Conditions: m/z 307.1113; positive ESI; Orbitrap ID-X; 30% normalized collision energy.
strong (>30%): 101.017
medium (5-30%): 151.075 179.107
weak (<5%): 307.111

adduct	[M+H]+
neutral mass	306.1038
candidate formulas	C15H18N2O3S (+0.7 ppm), C12H22ClF3OS (+2.7 ppm), C12H16F6O2 (-4.7 ppm); 27 CHNOPSFCl formulas within 5 ppm
formula	C15H18N2O3S
precursor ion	C15H19N2O3S+
fragments	179.107 C11H15O2+, 151.075 C9H11O2+, 101.017 C3H5N2S+
groups	amide; benzene ring; thiazole
smiles	CCOc1ccc(CC(=O)Nc2nccs2)cc1OCC
